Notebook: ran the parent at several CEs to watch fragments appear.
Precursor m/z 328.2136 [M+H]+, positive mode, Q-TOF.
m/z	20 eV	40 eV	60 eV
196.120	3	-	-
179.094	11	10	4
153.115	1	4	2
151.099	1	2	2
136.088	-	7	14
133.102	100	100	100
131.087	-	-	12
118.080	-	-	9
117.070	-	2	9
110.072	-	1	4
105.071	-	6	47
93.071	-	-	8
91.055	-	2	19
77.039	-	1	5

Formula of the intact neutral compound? C18H25N5O. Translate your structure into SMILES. Cc1cc(C)c(CNC(=O)N2CCC(c3nnc[nH]3)CC2)c(C)c1.
